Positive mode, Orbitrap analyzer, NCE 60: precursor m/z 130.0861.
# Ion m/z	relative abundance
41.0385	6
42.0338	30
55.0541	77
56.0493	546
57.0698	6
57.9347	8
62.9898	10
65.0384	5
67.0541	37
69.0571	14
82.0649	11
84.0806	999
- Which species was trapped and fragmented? [M+H]+
- Computed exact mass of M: 129.0790
- What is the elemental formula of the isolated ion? C6H12NO2+
- Which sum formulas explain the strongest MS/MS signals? 84.0806 C5H10N+, 56.0493 C3H6N+, 55.0541 C4H7+
- Assign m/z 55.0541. C4H7+
- Which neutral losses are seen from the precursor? CH2O2 (formic acid (or H2O + CO)) to 84.0806, C3H6O2 (C3H6O2 (methyl acetate or propionic acid)) to 56.0493, C2H5NO2 (glycine) to 55.0541
- Is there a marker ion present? 84.0806 = tetrahydropyridinium (piperidine type)
- So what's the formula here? C6H11NO2
- Degree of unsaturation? 2
- What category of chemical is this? Organic acids and derivatives > Carboxylic acids and derivatives > Amino acids, peptides, and analogues
- Moieties: carboxylic acid; secondary amine; piperidine
- Identity: L-pipecolate
- Predicted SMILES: O=C(O)C1CCCCN1
- Documented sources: Phaseolus vulgaris, Lunaria annua, Homo sapiens, Phaseolus lunatus and 1 more
